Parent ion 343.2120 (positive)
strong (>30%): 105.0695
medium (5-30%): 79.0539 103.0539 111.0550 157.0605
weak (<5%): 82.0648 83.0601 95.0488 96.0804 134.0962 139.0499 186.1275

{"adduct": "[M+H]+", "candidate_formulas": "C19H34OS2 (-1.1 ppm), C19H26N4O2 (-2.5 ppm), C11H28ClFN8O (-3.3 ppm); 18 CHNOPSFCl formulas within 5 ppm", "formula": "C19H26N4O2", "precursor_ion": "C19H27N4O2+", "fragments": "105.0695 C8H9+, 103.0539 C8H7+, 79.0539 C6H7+", "smiles": "CN1N=C(C(=O)NCC2CCN(CCc3ccccc3)C2)CCC1=O", "instrument": "Orbitrap ID-X", "collision_energy": "NCE 60%"}
